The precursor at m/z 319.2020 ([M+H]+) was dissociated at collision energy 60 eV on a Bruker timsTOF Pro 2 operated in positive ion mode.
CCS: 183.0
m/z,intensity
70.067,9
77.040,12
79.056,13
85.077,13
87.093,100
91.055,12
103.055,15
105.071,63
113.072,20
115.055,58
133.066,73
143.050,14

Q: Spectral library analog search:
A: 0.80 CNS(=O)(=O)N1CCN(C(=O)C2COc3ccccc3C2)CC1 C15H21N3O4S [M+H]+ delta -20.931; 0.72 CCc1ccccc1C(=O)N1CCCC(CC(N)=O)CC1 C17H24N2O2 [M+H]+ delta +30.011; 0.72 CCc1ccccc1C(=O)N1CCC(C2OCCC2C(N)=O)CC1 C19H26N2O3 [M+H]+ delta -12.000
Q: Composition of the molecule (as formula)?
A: C18H26N2O3
Q: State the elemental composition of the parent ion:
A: C18H27N2O3+
Q: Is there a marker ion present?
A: 91.055 = benzyl/tropylium; 77.040 = phenyl
Q: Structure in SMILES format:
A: CC(C)(CO)N1CCN(C(=O)C2(O)Cc3ccccc3C2)CC1
